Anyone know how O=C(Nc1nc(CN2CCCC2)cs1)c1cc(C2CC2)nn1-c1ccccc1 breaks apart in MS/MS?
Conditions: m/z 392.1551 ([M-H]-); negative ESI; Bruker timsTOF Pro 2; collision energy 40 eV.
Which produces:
strong (>30%): 183.092 [C12H11N2-] 251.095 392.155 [C21H22N5OS-]
medium (5-30%): 92.051 [C6H6N-]
weak (<5%): 90.035 [C6H4N-] 116.050 141.046 [C9H5N2-]
CCS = 276.6
